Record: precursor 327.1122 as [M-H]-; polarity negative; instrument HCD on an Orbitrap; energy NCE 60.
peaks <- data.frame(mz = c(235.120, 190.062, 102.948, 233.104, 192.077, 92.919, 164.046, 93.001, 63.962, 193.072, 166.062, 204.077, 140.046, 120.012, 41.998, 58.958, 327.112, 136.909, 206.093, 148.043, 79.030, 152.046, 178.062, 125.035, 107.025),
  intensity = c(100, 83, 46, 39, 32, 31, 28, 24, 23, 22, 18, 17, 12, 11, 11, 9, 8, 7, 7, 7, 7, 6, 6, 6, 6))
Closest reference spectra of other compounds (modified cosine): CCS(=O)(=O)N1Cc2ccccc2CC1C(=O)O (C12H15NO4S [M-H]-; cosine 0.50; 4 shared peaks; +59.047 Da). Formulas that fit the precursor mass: C12H23F2N2O2PS (+2.7 ppm), C13H20N4O4S (-3.2 ppm), C13H26ClO5P (-3.5 ppm); 29 CHNOPSFCl formulas within 5 ppm. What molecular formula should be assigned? C13H20N4O4S. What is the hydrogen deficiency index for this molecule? 6. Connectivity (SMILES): CCS(=O)(=O)N1CC2CN(c3cc(=O)n(C)c(=O)[nH]3)CC2C1.
